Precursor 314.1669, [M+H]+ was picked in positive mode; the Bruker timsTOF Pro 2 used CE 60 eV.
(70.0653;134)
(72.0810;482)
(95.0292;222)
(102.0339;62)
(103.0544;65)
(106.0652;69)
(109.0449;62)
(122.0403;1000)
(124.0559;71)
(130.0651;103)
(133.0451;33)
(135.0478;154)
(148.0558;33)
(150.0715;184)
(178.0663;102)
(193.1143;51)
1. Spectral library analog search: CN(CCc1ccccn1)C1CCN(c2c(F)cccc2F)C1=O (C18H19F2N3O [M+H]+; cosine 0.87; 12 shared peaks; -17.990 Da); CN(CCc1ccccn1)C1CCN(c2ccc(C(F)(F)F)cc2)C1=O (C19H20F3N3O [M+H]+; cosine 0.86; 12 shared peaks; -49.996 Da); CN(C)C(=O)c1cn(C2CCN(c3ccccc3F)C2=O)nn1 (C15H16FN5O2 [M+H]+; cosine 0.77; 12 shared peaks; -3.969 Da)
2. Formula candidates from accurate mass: C18H20FN3O (+1.9 ppm), C16H25FNO2P (-3.4 ppm), C12H25ClFN3O3 (+8.9 ppm); 27 CHNOPSFCl formulas within 10 ppm
3. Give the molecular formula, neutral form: C18H20FN3O
4. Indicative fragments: 109.0449 = fluorobenzyl, 70.0653 = pyrrolinium (proline/pyrrolidine immonium)
5. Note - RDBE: 10
6. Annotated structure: CN(CCc1ccccn1)C1CCN(c2ccccc2F)C1=O
